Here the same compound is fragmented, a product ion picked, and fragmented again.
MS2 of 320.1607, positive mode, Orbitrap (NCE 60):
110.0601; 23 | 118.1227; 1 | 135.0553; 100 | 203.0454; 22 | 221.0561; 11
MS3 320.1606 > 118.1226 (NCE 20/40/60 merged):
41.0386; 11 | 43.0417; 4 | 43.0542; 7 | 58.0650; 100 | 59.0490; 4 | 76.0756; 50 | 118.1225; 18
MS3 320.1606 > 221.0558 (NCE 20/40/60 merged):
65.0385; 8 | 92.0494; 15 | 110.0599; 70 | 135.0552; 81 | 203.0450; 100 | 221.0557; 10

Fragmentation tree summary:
C16H22N3O4+ -(C10H6N2O3)-> C6H16NO+
- Ion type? [M+H]+
- What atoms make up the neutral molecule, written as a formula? C16H21N3O4
- Give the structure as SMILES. C(C)(C)OCCCNC(=O)c1c(O)nc2cc(C)ccn2c1=O
